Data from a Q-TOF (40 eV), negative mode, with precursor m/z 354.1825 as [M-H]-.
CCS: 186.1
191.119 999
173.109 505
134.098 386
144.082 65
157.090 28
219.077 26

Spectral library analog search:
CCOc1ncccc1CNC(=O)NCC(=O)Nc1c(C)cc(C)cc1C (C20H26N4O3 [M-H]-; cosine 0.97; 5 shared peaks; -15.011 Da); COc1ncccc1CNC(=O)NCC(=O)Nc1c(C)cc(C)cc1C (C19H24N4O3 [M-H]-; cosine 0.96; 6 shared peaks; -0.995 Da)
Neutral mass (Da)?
355.1896
Possible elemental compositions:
C11H27FN7O3P (+0.2 ppm), C20H25N3O3 (+0.5 ppm), C18H30NO4P (-4.1 ppm), C15H34ClN3S2 (+4.2 ppm), C17H35Cl2NS (+8.6 ppm); 43 CHNOPSFCl formulas within 10 ppm
What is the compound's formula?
C20H25N3O3
Any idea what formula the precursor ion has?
C20H24N3O3-
Tentative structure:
COc1cccc(CNC(=O)NCC(=O)Nc2c(C)cc(C)cc2C)c1
